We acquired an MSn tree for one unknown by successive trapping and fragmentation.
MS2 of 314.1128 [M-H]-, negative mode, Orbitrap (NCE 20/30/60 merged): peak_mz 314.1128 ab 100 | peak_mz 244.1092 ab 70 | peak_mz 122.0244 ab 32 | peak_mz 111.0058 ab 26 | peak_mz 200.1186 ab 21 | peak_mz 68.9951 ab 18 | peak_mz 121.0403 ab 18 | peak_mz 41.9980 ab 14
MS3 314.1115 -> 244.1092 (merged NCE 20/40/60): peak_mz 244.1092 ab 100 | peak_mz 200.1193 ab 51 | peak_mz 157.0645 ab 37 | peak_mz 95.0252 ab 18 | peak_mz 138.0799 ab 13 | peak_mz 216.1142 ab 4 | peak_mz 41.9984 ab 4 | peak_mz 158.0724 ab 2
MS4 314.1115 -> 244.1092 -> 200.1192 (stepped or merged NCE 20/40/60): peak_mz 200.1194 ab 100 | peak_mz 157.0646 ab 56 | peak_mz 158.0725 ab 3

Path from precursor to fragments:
C14H15F3N3O2- -(CHF3)-> C13H14N3O2- -(CO2)-> C12H14N3-
1. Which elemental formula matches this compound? C14H16F3N3O2
2. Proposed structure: CC(C)CC1=NN(C(=O)c2ccncc2)C(O)(C(F)(F)F)C1
3. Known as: 3-isobutyl-1-isonicotinoyl-5-(trifluoromethyl)-4,5-dihydro-1H-pyrazol-5-ol
